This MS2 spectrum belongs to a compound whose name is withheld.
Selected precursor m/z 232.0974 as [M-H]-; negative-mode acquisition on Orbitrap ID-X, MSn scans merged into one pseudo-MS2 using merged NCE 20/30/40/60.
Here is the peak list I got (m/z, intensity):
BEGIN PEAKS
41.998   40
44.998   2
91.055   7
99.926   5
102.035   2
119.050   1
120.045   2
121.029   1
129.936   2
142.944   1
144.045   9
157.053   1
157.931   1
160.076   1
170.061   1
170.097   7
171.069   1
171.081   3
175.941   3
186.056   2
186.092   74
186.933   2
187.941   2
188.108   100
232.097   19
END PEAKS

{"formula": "C13H15NO3", "np_class": "Alkaloids > Pseudoalkaloids > Isoindole alkaloids", "smiles": "CC(C)C(C(=O)O)N1Cc2ccccc2C1=O", "name": "(2R)-3-methyl-2-(1-oxo-2,3-dihydro-1H-isoindol-2-yl)butanoic acid", "reported_from": "Hericium erinaceus"}
